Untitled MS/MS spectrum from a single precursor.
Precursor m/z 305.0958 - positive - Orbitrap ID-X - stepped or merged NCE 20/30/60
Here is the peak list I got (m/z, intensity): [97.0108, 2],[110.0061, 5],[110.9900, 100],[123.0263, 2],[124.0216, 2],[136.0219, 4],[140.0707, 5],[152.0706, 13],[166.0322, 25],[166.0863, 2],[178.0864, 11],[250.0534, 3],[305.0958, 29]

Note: [M+H]+ assumed; M = 305.0958 - 1.0073 = 304.0885 Da.
For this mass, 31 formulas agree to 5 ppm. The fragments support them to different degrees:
C15H16N2O3S +1.2 ppm, 100%
C12H17FN2O4S -2.6 ppm, 98%
C9H17N6O2PS +4.6 ppm, 98%
Rather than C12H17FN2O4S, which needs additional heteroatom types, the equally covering C15H16N2O3S is selected (+1.2 ppm, RDBE 9).
Product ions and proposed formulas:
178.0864 C10H12NO2+, loss of C5H5NOS
166.0322 C8H8NOS+, loss of C7H9NO2
152.0706 C8H10NO2+, loss of C7H7NOS
140.0707 C7H10NO2+, loss of C8H7NOS
136.0219 C7H6NS+, loss of C8H11NO3
110.9900 C5H3OS+, loss of C10H14N2O2
110.0061 C5H4NS+, loss of C10H13NO3
The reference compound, Cc1cc(OC2CN(C(=O)c3cccs3)C2)cc(=O)n1C, has the formula C15H16N2O3S.
